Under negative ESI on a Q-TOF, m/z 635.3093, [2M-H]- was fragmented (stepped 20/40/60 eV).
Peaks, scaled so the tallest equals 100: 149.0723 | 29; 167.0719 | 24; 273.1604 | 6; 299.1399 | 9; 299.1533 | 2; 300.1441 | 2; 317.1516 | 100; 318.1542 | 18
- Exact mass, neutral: 318.1580
- Which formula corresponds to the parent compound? C17H22N2O4
- Product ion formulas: 317.1516 C17H21N2O4-, 299.1399 C17H19N2O3-, 273.1604 C16H21N2O2-, 167.0719 C9H11O3-, 149.0723 C8H9N2O-
- Annotated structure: CC(=O)Nc1ccc(NC(=O)CC2(C(=O)O)CCCCC2)cc1
